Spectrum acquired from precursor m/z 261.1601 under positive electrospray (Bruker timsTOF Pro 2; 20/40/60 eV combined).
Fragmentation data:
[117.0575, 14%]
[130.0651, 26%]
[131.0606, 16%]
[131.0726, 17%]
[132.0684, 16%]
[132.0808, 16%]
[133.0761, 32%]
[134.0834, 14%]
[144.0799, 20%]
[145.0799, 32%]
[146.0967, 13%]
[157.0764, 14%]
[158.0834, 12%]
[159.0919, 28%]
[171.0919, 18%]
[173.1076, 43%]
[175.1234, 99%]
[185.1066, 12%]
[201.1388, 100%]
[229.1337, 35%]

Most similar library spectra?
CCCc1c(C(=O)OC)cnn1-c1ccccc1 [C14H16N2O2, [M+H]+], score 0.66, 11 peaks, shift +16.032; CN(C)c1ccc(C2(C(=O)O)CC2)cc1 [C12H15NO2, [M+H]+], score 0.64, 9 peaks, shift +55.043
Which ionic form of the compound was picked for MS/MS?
[M+H]+
Candidate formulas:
C15H20N2O2 (+1.3 ppm), C10H20F4N2O (+6.3 ppm), C8H17FN8O (+7.3 ppm); 8 CHNOPSFCl formulas within 10 ppm
Give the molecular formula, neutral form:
C15H20N2O2
Which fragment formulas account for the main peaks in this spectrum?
229.1337 C14H17N2O+, 201.1388 C13H17N2+, 175.1234 C11H15N2+, 173.1076 C11H13N2+, 159.0919 C10H11N2+, 144.0799 C10H10N+, 133.0761 C8H9N2+, 130.0651 C9H8N+
Report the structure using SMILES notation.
COC(C)C(=O)N1CCN(C2CC2)c2ccccc21
Can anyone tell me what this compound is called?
1-(4-cyclopropyl-1,2,3,4-tetrahydroquinoxalin-1-yl)-2-methoxypropan-1-one
